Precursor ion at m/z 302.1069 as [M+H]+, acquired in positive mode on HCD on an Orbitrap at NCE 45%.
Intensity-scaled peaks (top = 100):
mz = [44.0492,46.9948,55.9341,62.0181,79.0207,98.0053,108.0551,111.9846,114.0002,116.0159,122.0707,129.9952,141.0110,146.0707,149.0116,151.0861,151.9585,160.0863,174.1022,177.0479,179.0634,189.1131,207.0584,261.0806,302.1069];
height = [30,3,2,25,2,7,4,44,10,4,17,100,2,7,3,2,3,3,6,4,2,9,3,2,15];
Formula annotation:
C14H15N5OS
Write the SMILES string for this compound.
O=C(c1cscn1)N1CC2CN(c3cnccn3)CC2C1
